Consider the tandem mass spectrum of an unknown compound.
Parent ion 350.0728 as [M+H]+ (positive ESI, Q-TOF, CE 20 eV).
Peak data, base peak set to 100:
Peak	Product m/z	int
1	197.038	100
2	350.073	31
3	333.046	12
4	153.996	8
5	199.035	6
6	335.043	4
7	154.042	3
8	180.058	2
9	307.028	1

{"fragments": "333.046 C16H14ClN2O2S+; 154.042 C8H9ClN+; 153.996 C6H4NO2S+", "neutral_losses": "H3N (ammonia) to 333.046", "formula": "C16H16ClN3O2S", "smiles": "NC(=O)c1ccc(C(=O)N2CCNCC2c2ccccc2Cl)s1"}
